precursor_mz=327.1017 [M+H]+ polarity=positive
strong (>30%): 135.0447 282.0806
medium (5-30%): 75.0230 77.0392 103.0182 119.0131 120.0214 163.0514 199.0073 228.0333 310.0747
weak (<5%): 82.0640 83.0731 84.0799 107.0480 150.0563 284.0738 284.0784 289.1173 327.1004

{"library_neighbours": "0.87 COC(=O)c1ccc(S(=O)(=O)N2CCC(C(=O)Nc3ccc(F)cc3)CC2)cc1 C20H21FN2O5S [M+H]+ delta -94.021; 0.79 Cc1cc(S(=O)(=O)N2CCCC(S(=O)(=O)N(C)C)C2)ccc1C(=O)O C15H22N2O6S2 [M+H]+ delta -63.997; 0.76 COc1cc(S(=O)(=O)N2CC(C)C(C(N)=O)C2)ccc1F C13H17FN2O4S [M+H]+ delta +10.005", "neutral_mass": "326.0936", "formula": "C14H18N2O5S", "fragments": "282.0806 C13H16NO4S+; 228.0333 C9H10NO4S+; 199.0073 C8H7O4S+; 135.0447 C8H7O2+; 120.0214 C7H4O2+; 119.0131 C7H3O2+; 103.0182 C7H3O+; 77.0392 C6H5+", "neutral_losses": "CH3NO (formamide (or NH3 + CO)) to 282.0806", "smiles": "c1cc(C(=O)OC)ccc1S(=O)(=O)N1CCCC(C(N)=O)C1", "name": "methyl 4-[(3-carbamoylpiperidin-1-yl)sulfonyl]benzoate", "instrument": "Bruker timsTOF Pro 2", "collision_energy": "20/40/60 eV combined", "ccs": "173.4"}
